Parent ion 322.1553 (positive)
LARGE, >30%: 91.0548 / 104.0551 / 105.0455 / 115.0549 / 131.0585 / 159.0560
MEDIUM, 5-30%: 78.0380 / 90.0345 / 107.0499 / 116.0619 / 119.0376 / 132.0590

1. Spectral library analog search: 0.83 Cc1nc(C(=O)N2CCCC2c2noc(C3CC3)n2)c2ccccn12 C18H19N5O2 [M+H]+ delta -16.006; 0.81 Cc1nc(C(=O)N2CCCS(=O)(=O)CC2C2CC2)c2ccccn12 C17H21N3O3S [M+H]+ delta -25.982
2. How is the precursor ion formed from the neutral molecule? [M+H]+
3. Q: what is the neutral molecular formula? C19H19N3O2
4. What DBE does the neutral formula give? 12
5. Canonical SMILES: COc1ccc(C2(NC(=O)c3nc(C)n4ccccc34)CC2)cc1
6. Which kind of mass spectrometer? Bruker timsTOF Pro 2
7. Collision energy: 60 eV
8. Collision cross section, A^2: 180.0
